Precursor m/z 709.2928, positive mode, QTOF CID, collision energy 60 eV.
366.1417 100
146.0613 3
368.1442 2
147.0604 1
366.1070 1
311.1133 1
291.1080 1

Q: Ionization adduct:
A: [2M+Na]+
Q: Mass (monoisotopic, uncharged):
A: 343.1508
Q: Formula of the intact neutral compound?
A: C16H20F3N3O2
Q: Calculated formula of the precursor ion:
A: C32H40F6N6NaO4+
Q: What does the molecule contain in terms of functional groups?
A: amide, tertiary amine, benzene ring, piperidine, trifluoromethyl
Q: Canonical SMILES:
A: CNC(=O)c1cccc(NC(=O)CN2CCCC(C(F)(F)F)C2)c1
Q: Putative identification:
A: N-methyl-3-{2-[3-(trifluoromethyl)piperidin-1-yl]acetamido}benzamide
